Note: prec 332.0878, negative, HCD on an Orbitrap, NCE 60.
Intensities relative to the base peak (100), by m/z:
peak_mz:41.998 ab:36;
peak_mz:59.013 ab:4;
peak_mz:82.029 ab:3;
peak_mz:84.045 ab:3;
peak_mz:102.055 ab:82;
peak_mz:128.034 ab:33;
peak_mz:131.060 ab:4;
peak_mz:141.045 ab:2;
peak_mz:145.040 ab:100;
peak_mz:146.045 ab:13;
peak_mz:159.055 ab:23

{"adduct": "[M-H]-", "neutral_mass": "333.0961", "candidate_formulas": "C10H15F4N3O5 (+0.9 ppm), C15H15N3O6 (-3.0 ppm), C21H13F2NO (-4.3 ppm); 32 CHNOPSFCl formulas within 5 ppm", "formula": "C15H15N3O6", "smiles": "O=C(O)CCC(NC(=O)Cn1cnc2ccccc2c1=O)C(=O)O"}
